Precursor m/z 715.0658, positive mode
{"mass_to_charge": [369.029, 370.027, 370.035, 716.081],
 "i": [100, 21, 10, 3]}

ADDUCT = [2M+Na]+
FORMULA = C16H12Cl2N4O
RDBE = 12
INSTRUMENT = Bruker timsTOF Pro 2
COLLISION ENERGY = 20 eV
CCS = 276.6
